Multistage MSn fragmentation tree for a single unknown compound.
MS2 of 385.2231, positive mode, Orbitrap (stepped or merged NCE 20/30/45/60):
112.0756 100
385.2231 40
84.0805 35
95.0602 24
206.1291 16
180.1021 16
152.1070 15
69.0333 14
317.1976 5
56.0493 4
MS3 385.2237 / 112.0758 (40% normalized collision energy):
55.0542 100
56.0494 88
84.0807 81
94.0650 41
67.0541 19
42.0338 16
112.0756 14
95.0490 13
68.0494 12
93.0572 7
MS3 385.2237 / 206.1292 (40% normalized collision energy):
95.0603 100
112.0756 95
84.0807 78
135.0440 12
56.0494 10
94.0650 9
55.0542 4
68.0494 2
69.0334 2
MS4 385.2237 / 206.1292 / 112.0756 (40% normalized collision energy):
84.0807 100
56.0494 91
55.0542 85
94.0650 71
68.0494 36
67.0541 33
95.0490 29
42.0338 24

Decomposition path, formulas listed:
C21H29N4O3+, minus C15H19N3O2 gives C6H10NO+
C21H29N4O3+, minus C10H13NO2 gives C11H16N3O+, minus C5H6N2 gives C6H10NO+
What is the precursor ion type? [M+H]+. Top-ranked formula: C21H28N4O3. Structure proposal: O=C(Nc1ccccn1)C1CCN(C(=O)C2CCN(C(=O)C3CC3)CC2)CC1.
